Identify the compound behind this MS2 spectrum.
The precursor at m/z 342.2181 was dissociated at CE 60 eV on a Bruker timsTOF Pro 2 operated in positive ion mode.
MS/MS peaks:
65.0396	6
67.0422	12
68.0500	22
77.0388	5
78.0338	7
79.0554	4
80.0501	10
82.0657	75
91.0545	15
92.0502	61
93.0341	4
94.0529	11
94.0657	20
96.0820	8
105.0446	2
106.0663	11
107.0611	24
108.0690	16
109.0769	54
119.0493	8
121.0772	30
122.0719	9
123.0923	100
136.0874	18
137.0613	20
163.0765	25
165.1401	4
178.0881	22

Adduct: [M+H]+
Formula: C20H27N3O2
Smiles: CC(NCc1ccc(N(C)C(C)C)nc1)c1ccc2c(c1)OCCO2
